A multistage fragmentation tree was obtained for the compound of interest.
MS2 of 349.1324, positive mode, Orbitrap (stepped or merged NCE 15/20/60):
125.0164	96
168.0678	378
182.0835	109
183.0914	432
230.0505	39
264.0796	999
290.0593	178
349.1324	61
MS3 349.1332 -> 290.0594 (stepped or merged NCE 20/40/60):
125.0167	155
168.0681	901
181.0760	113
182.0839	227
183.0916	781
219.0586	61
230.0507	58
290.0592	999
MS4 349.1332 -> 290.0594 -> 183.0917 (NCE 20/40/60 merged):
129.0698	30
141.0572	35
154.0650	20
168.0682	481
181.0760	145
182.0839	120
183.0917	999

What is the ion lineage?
C16H21N4O3S+ -(C3H9N)-> C13H12N3O3S+ -(CHNO3S)-> C12H11N2+
{"adduct": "[M+H]+", "formula": "C16H20N4O3S", "smiles": "Cc1cccc(Nc2ccncc2S(=O)(=O)NC(=O)NC(C)C)c1", "name": "Torasemide"}
